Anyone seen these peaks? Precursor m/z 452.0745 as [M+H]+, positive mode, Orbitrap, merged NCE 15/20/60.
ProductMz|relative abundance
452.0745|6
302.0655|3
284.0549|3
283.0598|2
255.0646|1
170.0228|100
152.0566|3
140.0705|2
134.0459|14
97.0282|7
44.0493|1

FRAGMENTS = 170.0228 C5H5ClN5+; 134.0459 C5H4N5+; 97.0282 C5H5O2+
FORMULA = C13H18ClN7O7S
GROUPS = amide; alcohol; primary amine; aniline nitrogen; sulfonamide; imidazole; pyrimidine
NAME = Ascamycin
SMILES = CC(N)C(=O)NS(=O)(=O)OCC1OC(n2cnc3c(N)nc(Cl)nc32)C(O)C1O
MAIN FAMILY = Streptomycetaceae
